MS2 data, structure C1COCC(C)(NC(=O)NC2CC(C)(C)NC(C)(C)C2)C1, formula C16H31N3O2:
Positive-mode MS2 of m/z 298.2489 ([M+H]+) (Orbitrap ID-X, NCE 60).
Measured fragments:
- above 30% of base peak: 58.0649
- 5-30%: 81.0695,84.0804,146.0709
- below 5%: 55.0540,57.0333,99.0801,110.0596
